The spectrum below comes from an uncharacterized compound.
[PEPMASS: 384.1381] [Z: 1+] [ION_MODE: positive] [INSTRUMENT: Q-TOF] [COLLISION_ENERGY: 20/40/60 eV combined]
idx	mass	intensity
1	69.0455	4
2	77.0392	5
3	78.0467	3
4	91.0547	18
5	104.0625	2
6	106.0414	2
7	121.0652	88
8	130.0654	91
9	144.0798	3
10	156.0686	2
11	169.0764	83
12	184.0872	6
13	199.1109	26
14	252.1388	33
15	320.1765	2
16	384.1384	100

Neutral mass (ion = [M+H]+): 384.1381 - 1.0073 = 383.1308 Da.
Elemental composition C20H21N3O3S (+1.2 ppm, RDBE 12), picked from 112 formulas within 10 ppm.
Observed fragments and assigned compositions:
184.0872 C11H10N3+, loss of C9H12O3S
169.0764 C11H9N2+, loss of C9H13NO3S
130.0654 C9H8N+, loss of C11H14N2O3S
121.0652 C8H9O+, loss of C12H13N3O2S
91.0547 C7H7+, loss of C13H15N3O3S; benzyl/tropylium
Substructures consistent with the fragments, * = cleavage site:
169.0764 *c1ccccc1CC(*)n1ccnc1
130.0654 *C1Cc2ccccc2N(*)C1
121.0652 *Cc1cccc(OC)c1
Best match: c1cccc2c1N(S(=O)(=O)Cc1cccc(OC)c1)CC(n1ccnc1)C2 [C20H21N3O3S]
